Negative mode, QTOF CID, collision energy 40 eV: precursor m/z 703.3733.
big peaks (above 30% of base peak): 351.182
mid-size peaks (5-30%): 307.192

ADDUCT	[2M-H]-
NEUTRAL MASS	352.1899
FORMULA	C20H24N4O2
SMILES	O=C(O)c1cccc(CN2CC(c3nc(C4CC4)n[nH]3)C(C3CC3)C2)c1
